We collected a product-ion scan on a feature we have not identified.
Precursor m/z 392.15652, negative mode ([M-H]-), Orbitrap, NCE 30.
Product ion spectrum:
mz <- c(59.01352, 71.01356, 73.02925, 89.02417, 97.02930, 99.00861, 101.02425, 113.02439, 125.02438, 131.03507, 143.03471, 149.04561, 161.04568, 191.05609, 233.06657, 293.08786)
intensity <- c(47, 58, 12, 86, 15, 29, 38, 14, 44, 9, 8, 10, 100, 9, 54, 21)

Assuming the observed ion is [M-H]-, M is 392.15652 + 1.0073 = 393.1638 Da.
Mass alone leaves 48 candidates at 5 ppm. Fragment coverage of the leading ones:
C11H24N9O5P 0.0 ppm, 100%
C12H23F4N5O5 +0.7 ppm, 92%
C16H27NO10 +0.8 ppm, 100%
C17H31NO5S2 -1.4 ppm, 89%
C15H22F3N5O4 +3.6 ppm, 100%
Rather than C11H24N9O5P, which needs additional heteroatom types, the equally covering C16H27NO10 is selected (+0.8 ppm, RDBE 4).
Formulas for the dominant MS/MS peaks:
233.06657 C9H13O7-, loss of C7H13NO3
161.04568 C6H9O5-, loss of C10H17NO5
89.02417 C3H5O3-, loss of C13H21NO7
71.01356 C3H3O2-, loss of C13H23NO8
59.01352 C2H3O2-, loss of C14H23NO8; acetate or sugar cross-ring ion
Possible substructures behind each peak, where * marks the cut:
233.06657 *C(O)C(O)C(*)COC1OCC(O)(CO)C1O
161.04568 *COC1OCC(O)(CO)C1O
71.01356 *CC(*)(O)CO
Final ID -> CC(C)C(C#N)OC1OC(COC2OCC(O)(CO)C2O)C(O)C(O)C1O | C16H27NO10
